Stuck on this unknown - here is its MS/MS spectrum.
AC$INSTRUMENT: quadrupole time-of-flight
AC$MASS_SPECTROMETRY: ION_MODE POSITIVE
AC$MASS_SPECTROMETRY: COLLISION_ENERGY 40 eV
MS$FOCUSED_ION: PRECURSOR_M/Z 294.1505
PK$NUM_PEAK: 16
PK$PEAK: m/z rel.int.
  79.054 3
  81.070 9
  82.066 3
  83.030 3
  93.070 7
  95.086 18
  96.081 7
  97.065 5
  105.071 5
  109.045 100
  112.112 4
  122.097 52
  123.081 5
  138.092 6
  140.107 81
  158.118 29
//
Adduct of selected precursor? [M+H]+. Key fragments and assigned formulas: 158.118 C8H16NO2+; 140.107 C8H14NO+; 122.097 C8H12N+; 109.045 C7H6F+; 95.086 C7H11+. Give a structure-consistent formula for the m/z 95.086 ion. C7H11+. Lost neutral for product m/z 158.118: C8H5FO. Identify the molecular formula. C16H20FNO3. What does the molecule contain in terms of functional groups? carboxylic acid; amide; benzene ring; piperidine; aryl fluoride. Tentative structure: O=C(O)CCC1CCN(C(=O)Cc2cccc(F)c2)CC1.
